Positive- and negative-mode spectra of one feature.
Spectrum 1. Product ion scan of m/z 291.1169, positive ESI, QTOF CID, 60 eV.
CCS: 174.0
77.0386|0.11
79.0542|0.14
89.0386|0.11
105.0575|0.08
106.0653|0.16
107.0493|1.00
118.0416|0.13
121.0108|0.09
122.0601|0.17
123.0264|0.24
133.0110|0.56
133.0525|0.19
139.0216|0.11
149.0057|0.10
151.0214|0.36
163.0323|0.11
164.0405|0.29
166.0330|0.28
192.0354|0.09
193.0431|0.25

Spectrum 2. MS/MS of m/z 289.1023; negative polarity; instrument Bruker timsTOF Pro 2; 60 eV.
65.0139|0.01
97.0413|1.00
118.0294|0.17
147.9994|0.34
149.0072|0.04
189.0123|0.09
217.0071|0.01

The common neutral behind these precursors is 290.1096 from 291.1169 as [M+H]+, 290.1096 from 289.1023 as [M-H]-.
1. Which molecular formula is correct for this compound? C15H18N2O2S
2. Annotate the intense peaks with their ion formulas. from the [M-H]- precursor, 189.0123 C9H5N2OS-
3. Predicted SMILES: CCCOc1ccc(-c2csc(NC(=O)CC)n2)cc1
